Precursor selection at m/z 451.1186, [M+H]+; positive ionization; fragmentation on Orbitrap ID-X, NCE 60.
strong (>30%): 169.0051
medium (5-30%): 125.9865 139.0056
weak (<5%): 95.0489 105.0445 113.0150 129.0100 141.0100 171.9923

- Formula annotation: C22H24Cl2N2O4
- Compound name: (2,5-dimethylpiperazine-1,4-diyl)bis[(5-chloro-2-methoxyphenyl)methanone]
- What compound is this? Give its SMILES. C1(C)CN(C(=O)c2cc(Cl)ccc2OC)C(C)CN1C(=O)c1cc(Cl)ccc1OC
